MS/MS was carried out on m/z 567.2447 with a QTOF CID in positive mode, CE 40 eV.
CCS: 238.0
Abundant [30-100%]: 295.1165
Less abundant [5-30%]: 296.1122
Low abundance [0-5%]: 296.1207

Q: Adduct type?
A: [2M+Na]+
Q: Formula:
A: C14H16N4O2
Q: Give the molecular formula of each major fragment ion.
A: 295.1165 C14H16N4NaO2+
